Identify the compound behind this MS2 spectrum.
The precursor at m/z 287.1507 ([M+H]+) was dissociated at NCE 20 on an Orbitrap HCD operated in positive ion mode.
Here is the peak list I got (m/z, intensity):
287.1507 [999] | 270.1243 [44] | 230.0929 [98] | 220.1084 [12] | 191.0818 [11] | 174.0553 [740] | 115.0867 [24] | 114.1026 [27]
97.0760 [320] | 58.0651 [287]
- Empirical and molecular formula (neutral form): C15H18N4O2
- Proposed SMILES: c1(CC(C)NC)noc(-c2ccc3c(c2)CCC(=O)N3)n1
